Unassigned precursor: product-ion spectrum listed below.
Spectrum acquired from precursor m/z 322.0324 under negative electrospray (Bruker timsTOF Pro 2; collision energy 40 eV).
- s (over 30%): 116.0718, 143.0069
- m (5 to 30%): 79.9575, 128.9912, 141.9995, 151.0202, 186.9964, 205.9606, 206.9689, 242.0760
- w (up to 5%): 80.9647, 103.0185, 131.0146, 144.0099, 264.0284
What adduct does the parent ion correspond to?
[M-H]-
Main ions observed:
205.9606 C7H4ClFO2S-, 143.0069 C7H5ClF-, 128.9912 C6H3ClF-, 116.0718 C5H10NO2-, 79.9575 O3S-
Which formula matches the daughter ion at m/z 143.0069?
C7H5ClF-
m/z 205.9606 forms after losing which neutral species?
C5H10NO2
Molecular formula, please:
C12H15ClFNO4S
Degree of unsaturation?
5
Substructures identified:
carboxylic acid; sulfonamide; benzene ring; aryl fluoride; aryl chloride
Which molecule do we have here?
2-[N-propyl(3-chloro-4-fluorophenyl)methanesulfonamido]acetic acid
Give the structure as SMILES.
CCCN(CC(=O)O)S(=O)(=O)Cc1ccc(F)c(Cl)c1
